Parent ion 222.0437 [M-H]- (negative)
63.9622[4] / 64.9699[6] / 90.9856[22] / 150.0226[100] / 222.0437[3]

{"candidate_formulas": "C9H10N3O2P (-0.4 ppm), C8H6FN5O2 (+1.9 ppm), C7H13NO5S (-2.1 ppm), C5H7F2N5O3 (-3.2 ppm), C8H14FNOS2 (+4.0 ppm); 6 CHNOPSFCl formulas within 5 ppm", "formula": "C7H13NO5S", "groups": "carboxylic acid; sulfonamide; morpholine", "smiles": "O=C(O)CCS(=O)(=O)N1CCOCC1", "instrument": "Orbitrap ID-X", "collision_energy": "NCE 20"}
